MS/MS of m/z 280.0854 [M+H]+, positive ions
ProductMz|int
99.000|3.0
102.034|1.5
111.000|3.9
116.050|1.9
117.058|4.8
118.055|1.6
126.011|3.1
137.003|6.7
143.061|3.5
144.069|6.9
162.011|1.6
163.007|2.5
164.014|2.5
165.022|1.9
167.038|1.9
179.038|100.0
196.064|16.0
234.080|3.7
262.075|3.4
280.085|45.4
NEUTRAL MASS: 279.0775
CANDIDATE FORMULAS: C13H14ClN3O2 (+2.4 ppm), C10H18Cl2F3N (+4.6 ppm), C8H14ClF4N3O (+7.1 ppm); 32 CHNOPSFCl formulas within 10 ppm
FORMULA: C13H14ClN3O2
FRAGMENTS: 234.080 C12H13ClN3+, 196.064 C9H11ClN3+, 179.038 C9H8ClN2+, 144.069 C9H8N2+, 143.061 C9H7N2+
SMILES: Cn1c(CNC(=O)C2(O)CC2)nc2cc(Cl)ccc21
NAME: N-[(5-chloro-1-methyl-1H-1,3-benzodiazol-2-yl)methyl]-1-hydroxycyclopropane-1-carboxamide
INSTRUMENT: Bruker timsTOF Pro 2
COLLISION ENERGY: stepped 20/40/60 eV
CCS: 164.9
